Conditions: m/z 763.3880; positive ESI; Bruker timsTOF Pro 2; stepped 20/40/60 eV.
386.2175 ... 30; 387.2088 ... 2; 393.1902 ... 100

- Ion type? [2M+Na]+
- What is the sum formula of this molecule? C20H26N4O3
- Which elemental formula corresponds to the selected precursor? C40H52N8NaO6+
- Product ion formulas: 393.1902 C20H26N4NaO3+
